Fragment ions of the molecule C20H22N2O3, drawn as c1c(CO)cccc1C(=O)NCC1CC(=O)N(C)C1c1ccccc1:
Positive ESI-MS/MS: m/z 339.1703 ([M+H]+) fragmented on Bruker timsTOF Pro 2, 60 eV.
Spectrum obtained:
89.0391 100 C7H5+
91.0548 24 C7H7+
135.0450 23 C8H7O2+
107.0499 15 C7H7O+
81.0454 9
119.0498 8 C8H7O+
77.0387 5 C6H5+
129.0706 3 C10H9+
117.0707 2 C9H9+
115.0550 2 C9H7+
